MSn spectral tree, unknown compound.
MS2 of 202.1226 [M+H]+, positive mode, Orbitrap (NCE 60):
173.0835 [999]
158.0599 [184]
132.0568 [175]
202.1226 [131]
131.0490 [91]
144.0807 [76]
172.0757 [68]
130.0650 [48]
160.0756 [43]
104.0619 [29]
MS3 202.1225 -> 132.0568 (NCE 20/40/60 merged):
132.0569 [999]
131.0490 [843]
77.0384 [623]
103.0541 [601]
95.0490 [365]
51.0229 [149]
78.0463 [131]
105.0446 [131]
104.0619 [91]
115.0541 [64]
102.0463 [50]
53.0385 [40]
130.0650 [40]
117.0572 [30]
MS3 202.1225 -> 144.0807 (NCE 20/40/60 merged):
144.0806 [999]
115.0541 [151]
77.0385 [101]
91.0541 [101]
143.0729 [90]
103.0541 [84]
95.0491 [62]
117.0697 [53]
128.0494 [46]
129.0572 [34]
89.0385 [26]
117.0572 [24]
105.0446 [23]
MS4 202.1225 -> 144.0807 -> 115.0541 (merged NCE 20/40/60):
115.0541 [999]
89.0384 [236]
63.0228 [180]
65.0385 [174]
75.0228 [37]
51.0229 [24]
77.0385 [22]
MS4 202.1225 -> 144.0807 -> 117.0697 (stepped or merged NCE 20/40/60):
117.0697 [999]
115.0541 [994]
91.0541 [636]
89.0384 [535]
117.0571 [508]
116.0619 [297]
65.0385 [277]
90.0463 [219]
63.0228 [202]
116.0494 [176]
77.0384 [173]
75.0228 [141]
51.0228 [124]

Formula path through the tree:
C13H16NO+ -(C3H6O)-> C10H10N+ -(CH3N)-> C9H7+
C13H16NO+ -(C3H6O)-> C10H10N+ -(CHN)-> C9H9+
FORMULA: C13H15NO
SMILES: CCCc1cc(=O)c2ccccc2n1C
NAME: Leptomerine
